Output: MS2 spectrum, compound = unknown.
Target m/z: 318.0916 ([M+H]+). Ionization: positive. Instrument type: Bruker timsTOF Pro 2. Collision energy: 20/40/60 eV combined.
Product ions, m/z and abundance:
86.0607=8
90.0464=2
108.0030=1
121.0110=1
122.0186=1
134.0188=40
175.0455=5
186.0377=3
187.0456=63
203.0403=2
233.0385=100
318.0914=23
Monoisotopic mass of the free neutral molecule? 317.0834
Peak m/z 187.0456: C11H9NS+
Which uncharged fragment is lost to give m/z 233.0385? C4H7NO
Which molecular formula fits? C15H15N3O3S
Substructures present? lactam, nitro, benzene ring, thiazole
Which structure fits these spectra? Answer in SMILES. O=C1CCCN1CCc1nc(-c2ccc([N+](=O)[O-])cc2)cs1
What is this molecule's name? 1-{2-[4-(4-nitrophenyl)-1,3-thiazol-2-yl]ethyl}pyrrolidin-2-one
